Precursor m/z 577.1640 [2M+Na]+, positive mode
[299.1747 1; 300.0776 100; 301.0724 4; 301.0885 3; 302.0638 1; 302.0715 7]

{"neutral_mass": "277.0885", "formula": "C13H15N3O2S", "fragments": "300.0776 C13H15N3NaO2S+", "instrument": "Bruker timsTOF Pro 2", "collision_energy": "20 eV"}
